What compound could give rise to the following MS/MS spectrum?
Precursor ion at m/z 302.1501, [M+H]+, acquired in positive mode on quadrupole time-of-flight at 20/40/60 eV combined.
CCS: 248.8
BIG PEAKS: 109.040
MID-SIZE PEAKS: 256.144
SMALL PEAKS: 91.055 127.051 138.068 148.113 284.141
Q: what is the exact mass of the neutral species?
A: 301.1426
Q: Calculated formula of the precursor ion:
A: C16H20N3O3+
Q: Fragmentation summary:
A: 284.141 C16H18N3O2+; 256.144 C15H18N3O+; 109.040 C5H5N2O+; 91.055 C7H7+
Q: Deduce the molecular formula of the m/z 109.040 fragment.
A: C5H5N2O+
Q: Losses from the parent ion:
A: H2O (water) to 284.141; CH2O2 (formic acid (or H2O + CO)) to 256.144
Q: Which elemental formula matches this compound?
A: C16H19N3O3
Q: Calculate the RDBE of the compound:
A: 9
Q: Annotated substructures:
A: carboxylic acid; amide; benzene ring; pyrazole
Q: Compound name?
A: 2-{[(1-methyl-1H-pyrazol-4-yl)formamido]methyl}-2-phenylbutanoic acid
Q: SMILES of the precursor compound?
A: CCC(CNC(=O)c1cnn(C)c1)(C(=O)O)c1ccccc1
